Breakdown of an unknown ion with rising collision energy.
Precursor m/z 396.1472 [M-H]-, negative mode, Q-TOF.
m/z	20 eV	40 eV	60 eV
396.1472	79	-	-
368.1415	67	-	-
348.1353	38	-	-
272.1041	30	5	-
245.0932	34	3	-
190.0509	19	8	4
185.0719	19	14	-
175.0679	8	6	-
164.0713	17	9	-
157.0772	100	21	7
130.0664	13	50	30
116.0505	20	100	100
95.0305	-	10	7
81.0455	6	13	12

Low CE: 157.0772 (C10H9N2-) most intense. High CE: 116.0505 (C8H6N-) most intense.
FORMULA: C20H20FN5O3
SMILES: Cc1c(NC(=O)C2CC(=O)N(Cc3ccco3)C2)nnn1Cc1ccccc1F
